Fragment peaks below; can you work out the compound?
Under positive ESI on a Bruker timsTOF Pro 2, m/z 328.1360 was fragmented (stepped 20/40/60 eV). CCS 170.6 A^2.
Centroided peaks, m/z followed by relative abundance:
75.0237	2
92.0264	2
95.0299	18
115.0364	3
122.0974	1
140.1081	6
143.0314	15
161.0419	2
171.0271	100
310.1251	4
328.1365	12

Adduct [M+H]+ -> M = 328.1360 - 1.0073 = 327.1287 Da
Taking C16H19F2NO4 from the 46 candidates at 10 ppm (+1.6 ppm error, RDBE 7).
Proposed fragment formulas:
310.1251 C16H18F2NO3+, loss of water (H2O)
171.0271 C8H5F2O2+, loss of C8H15NO2
143.0314 C7H5F2O+, loss of C9H15NO3
140.1081 C8H14NO+, loss of C8H6F2O3
Which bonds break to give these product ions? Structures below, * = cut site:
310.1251 *C(=O)CCC1CCCCN1C(=O)c1cccc(OC(F)F)c1
171.0271 *C(=O)c1cccc(OC(F)F)c1
143.0314 *c1cccc(OC(F)F)c1
The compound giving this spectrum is 3-{1-[3-(difluoromethoxy)benzoyl]piperidin-2-yl}propanoic acid, C16H19F2NO4, SMILES O=C(O)CCC1CCCCN1C(=O)c1cccc(OC(F)F)c1.
